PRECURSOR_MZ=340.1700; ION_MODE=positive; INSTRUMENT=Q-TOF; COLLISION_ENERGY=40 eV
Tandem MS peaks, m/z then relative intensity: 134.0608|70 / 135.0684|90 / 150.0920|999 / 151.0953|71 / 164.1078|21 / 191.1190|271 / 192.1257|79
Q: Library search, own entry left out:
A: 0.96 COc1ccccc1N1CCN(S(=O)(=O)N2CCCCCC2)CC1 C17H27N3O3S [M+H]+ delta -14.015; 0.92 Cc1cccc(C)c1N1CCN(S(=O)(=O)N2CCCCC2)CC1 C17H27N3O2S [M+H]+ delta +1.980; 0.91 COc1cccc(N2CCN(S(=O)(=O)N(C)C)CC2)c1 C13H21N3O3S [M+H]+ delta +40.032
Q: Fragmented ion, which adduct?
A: [M+H]+
Q: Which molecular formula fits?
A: C16H25N3O3S
Q: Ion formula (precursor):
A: C16H26N3O3S+
Q: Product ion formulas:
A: 191.1190 C11H15N2O+, 150.0920 C9H12NO+, 135.0684 C8H9NO+
Q: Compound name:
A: 1-(2-methoxyphenyl)-4-(piperidine-1-sulfonyl)piperazine
Q: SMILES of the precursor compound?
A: COc1ccccc1N1CCN(S(=O)(=O)N2CCCCC2)CC1
